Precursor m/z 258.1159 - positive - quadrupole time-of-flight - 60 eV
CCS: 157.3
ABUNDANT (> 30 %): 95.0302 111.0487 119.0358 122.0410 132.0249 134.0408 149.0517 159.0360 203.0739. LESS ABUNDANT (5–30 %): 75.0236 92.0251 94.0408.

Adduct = [M+H]+
Neutral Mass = 257.1077
Precursor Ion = C13H13FN5+
Fragments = 119.0358 C5H3N4+; 111.0487 C6H6FN+; 95.0302 C6H4F+; 75.0236 C6H3+
Formula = C13H12FN5
Rdbe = 10
Groups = aniline nitrogen; benzene ring; imidazole; pyrimidine; aryl fluoride
Smiles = CCn1cnc2c(Nc3ccc(F)cc3)ncnc21
